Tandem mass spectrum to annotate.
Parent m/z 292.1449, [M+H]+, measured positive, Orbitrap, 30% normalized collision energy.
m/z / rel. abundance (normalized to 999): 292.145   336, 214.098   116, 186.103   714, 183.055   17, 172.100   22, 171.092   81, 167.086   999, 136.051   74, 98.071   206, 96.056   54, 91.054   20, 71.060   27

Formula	C18H17N3O
Smiles	Cn1cc(NC(=O)C(c2ccccc2)c2ccccc2)cn1
